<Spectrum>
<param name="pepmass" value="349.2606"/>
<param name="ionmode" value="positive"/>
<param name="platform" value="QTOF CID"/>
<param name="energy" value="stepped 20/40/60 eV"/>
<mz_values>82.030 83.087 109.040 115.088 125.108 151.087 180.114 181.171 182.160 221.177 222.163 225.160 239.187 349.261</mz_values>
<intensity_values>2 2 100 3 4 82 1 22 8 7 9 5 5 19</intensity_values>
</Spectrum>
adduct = [M+H]+
precursor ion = C19H33N4O2+
fragments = 181.171 C11H21N2+; 151.087 C8H11N2O+; 109.040 C5H5N2O+
formula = C19H32N4O2
smiles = C(C)(C)n1cc(C(=O)NC(C)C(C)NC(=O)C2CCCCC2)c(C)n1
name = N-(3-{[3-methyl-1-(propan-2-yl)-1H-pyrazol-4-yl]formamido}butan-2-yl)cyclohexanecarboxamide
